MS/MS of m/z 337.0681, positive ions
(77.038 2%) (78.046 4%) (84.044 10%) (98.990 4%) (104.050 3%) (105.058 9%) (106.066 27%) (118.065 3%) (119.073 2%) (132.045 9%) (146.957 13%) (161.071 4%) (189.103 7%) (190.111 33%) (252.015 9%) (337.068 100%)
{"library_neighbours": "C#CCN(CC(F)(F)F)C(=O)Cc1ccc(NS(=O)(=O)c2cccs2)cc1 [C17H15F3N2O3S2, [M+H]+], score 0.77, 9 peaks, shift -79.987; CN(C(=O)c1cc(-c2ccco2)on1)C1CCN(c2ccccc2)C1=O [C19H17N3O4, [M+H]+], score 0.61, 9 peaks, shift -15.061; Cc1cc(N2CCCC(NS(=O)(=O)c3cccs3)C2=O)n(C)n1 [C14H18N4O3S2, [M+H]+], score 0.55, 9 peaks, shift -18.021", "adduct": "[M+H]+", "formula": "C15H16N2O3S2", "rdbe": "9", "smiles": "O=C(Cc1ccc(NS(=O)(=O)c2cccs2)cc1)N1CCC1", "name": "N-{4-[2-(azetidin-1-yl)-2-oxoethyl]phenyl}thiophene-2-sulfonamide", "instrument": "Bruker timsTOF Pro 2", "collision_energy": "20/40/60 eV combined", "ccs": "183.1"}
